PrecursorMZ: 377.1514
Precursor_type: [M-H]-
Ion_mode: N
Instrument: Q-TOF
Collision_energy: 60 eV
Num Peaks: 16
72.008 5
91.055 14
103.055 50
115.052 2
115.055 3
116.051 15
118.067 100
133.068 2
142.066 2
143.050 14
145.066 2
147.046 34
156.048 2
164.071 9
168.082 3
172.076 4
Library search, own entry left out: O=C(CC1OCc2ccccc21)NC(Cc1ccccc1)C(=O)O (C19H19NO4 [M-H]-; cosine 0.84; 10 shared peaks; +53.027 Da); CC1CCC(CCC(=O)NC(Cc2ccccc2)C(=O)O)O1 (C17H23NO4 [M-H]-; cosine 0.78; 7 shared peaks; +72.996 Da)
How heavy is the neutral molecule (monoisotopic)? 378.1580
Formula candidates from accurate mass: C22H22N2O4 (+1.9 ppm), C12H29ClFN4O4P (-3.2 ppm), C14H29ClF2N2O3S (+8.3 ppm), C19H23F5O2 (-8.3 ppm); 101 CHNOPSFCl formulas within 10 ppm
What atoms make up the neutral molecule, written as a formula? C22H22N2O4
Assigned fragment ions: 147.046 C9H7O2-; 118.067 C8H8N-; 103.055 C8H7-
Can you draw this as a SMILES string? CC(=O)N1C=Cc2ccccc2C1CC(=O)NC(Cc1ccccc1)C(=O)O
